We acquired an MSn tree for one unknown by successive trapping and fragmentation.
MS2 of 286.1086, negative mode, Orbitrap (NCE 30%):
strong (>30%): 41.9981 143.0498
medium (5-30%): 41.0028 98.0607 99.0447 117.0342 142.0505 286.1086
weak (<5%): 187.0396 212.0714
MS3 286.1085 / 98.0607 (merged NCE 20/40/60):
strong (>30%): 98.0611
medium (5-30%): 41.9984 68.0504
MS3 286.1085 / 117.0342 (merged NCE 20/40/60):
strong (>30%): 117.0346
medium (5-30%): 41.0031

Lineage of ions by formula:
C16H16NO4-, minus C11H8O3 gives C5H8NO-
Q: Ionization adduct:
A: [M-H]-
Q: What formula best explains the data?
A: C16H17NO4
Q: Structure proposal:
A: O=C(O)CCCCNC(=O)c1occc1-c1ccccc1
